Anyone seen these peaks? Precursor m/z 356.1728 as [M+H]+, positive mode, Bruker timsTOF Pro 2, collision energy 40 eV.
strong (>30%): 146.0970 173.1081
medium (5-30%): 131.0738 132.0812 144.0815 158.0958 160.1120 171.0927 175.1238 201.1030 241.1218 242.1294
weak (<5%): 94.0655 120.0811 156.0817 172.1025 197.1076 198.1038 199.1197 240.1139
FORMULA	C18H21N5O3
SMILES	Cc1ccc(C2=CCN(C(=O)c3cn(C4COCC4O)nn3)CC2)cn1
